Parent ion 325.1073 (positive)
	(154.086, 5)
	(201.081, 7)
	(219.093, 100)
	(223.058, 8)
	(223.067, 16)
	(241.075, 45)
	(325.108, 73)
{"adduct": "[M+Na]+", "candidate_formulas": "C15H15FN4O2 (+0.6 ppm), C16H19N2O2P (-1.1 ppm), C14H19FO6 (+5.0 ppm), C13H14F4N4 (+8.7 ppm), C11H11FN10 (+9.5 ppm); 42 CHNOPSFCl formulas within 10 ppm", "formula": "C15H15FN4O2", "precursor_ion": "C15H15FN4NaO2+", "rdbe": "10", "groups": "alcohol, tertiary amine, nitrile, benzene ring, pyrrolidine, aryl fluoride", "name": "5-fluoro-2-{[(2R,4R)-4-hydroxy-2-(3-methyl-1,2,4-oxadiazol-5-yl)pyrrolidin-1-yl]methyl}benzonitrile", "smiles": "Cc1noc(C2CC(O)CN2Cc2ccc(F)cc2C#N)n1", "instrument": "Bruker timsTOF Pro 2", "collision_energy": "20 eV", "ccs": "175.1"}
